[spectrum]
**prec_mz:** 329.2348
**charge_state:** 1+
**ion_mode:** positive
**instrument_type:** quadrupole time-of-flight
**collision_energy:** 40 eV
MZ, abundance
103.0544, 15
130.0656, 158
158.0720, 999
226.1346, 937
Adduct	[M+H]+
Candidate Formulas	C9H29FN10S (-1.9 ppm), C13H30F2N4O3 (-3.3 ppm), C19H28N4O (+3.7 ppm), C16H32N4OS (-6.6 ppm); 13 CHNOPSFCl formulas within 10 ppm
Formula	C19H28N4O
Fragments	226.1346 C14H16N3+, 158.0720 C9H8N3+, 130.0656 C9H8N+
Groups	alcohol; secondary amine; pyridine; pyrazole
Smiles	C1CCCC1n1cc(CNCC(O)C(C)C)c(-c2ccccn2)n1
